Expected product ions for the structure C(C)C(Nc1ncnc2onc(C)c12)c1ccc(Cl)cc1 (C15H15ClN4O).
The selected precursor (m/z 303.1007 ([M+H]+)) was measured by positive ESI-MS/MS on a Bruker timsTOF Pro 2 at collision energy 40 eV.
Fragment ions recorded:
mz,intensity,formula
79.0303,3,
107.0249,39,
124.0512,7,
125.0158,100,C7H6Cl+
151.0619,9,C6H7N4O+
153.0475,4,C9H10Cl+
CCS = 174.3
